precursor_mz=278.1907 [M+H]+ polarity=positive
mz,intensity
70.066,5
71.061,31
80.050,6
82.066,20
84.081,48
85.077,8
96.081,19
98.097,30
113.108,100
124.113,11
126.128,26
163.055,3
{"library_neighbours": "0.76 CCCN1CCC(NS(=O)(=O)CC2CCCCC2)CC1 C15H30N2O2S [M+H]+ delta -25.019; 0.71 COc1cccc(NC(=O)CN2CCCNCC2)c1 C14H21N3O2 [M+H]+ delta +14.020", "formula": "C12H27N3O2S", "groups": "tertiary amine; sulfonamide; piperidine", "smiles": "CCCN1CCC(NS(=O)(=O)N(CC)CC)CC1", "instrument": "Bruker timsTOF Pro 2", "collision_energy": "60 eV", "ccs": "160.6"}
